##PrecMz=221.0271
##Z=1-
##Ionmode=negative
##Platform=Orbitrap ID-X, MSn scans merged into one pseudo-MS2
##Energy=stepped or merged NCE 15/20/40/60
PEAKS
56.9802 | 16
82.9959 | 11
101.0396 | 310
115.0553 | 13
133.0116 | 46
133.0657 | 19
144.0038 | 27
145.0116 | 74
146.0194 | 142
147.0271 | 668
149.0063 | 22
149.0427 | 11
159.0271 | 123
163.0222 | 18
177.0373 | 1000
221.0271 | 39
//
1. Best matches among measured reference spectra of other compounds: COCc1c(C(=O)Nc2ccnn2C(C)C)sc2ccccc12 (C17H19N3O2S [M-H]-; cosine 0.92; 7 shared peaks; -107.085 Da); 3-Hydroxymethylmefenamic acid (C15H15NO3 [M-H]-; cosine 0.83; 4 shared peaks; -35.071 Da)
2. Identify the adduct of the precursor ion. [M-H]-
3. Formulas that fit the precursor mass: C6H11ClN4OS (+0.8 ppm), C8H8F2O5 (+1.8 ppm), C9H12F2S2 (-2.1 ppm), C6H10F4O2S (+2.8 ppm), C11H10O3S (-3.1 ppm); 9 CHNOPSFCl formulas within 5 ppm
4. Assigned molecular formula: C11H10O3S
5. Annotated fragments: 177.0373 C10H9OS-, 159.0271 C10H7S-, 147.0271 C9H7S-, 146.0194 C9H6S-, 145.0116 C9H5S-
6. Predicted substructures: carboxylic acid, methoxy, benzene ring, thiophene
7. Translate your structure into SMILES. c1ccc2c(COC)c(C(=O)O)sc2c1
